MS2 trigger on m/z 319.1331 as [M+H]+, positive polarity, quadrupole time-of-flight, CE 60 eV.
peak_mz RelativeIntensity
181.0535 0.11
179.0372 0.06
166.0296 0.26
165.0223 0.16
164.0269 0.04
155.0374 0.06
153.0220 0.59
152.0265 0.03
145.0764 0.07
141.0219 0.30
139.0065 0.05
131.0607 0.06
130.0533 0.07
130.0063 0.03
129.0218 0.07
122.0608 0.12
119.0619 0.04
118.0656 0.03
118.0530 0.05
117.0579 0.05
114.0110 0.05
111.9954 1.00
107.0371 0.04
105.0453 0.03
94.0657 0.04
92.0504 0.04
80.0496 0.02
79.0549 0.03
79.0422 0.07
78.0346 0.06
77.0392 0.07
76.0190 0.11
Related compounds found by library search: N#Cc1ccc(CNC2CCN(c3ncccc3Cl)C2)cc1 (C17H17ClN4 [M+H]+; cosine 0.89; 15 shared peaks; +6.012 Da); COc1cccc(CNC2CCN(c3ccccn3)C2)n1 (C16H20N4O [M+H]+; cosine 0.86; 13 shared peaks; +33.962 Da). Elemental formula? C16H19ClN4O. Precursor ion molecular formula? C16H20ClN4O+. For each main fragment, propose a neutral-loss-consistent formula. 181.0535 C9H10ClN2+, 165.0223 C8H6ClN2+, 153.0220 C7H6ClN2+, 141.0219 C6H6ClN2+, 122.0608 C7H8NO+, 111.9954 C5H3ClN+, 77.0392 C6H5+, 76.0190 C5H2N+. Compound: 1-(3-chloropyridin-2-yl)-N-[(6-methoxypyridin-2-yl)methyl]pyrrolidin-3-amine. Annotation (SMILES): c1ccc(CNC2CCN(c3ncccc3Cl)C2)nc1OC.
